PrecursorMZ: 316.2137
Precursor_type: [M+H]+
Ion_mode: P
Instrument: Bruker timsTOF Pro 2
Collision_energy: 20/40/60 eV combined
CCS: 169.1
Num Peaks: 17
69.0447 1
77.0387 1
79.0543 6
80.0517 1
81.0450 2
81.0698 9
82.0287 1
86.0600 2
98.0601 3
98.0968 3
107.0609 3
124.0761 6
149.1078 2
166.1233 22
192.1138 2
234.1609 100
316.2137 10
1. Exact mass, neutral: 315.2059
2. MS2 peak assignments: 234.1609 C13H20N3O+; 166.1233 C10H16NO+; 124.0761 C7H10NO+; 107.0609 C6H7N2+; 81.0698 C6H9+; 79.0543 C6H7+
3. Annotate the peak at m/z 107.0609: C6H7N2+
4. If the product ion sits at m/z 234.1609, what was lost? C4H6N2
5. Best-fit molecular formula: C17H25N5O
6. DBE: 8
7. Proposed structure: Cc1nccn1CCCC(=O)N1CCCCC1Cn1cccn1
